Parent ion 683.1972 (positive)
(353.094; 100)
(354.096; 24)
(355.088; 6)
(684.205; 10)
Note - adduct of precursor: [2M+Na]+
Which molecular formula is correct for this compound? C17H18N2O3S
Instrument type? Bruker timsTOF Pro 2
Which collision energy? 20 eV
Collision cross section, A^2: 240.0
